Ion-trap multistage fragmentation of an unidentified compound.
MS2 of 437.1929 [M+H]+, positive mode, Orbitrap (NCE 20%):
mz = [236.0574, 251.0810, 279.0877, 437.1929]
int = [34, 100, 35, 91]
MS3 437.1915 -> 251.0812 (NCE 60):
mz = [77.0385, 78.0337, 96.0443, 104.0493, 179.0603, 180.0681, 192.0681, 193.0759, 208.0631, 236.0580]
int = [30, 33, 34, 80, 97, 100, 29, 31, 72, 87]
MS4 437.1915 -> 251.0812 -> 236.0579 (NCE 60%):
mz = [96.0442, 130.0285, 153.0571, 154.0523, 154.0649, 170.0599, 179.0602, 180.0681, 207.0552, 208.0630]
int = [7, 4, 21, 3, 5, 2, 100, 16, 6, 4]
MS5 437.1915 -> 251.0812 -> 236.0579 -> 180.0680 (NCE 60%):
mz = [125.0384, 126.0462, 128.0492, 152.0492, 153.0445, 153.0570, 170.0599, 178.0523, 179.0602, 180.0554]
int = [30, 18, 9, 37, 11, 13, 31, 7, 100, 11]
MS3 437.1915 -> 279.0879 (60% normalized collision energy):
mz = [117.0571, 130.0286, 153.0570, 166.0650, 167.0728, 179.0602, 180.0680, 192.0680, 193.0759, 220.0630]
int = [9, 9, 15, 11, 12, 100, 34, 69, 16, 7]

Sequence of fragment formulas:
C22H25N6O4+ -(C7H14N2O2)-> C15H11N4O2+
Question: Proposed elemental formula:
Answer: C22H24N6O4
Question: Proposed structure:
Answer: CCOC(=O)N1CCN(C(=O)c2nnn(-c3ccccc3OC)c2-c2ccccn2)CC1
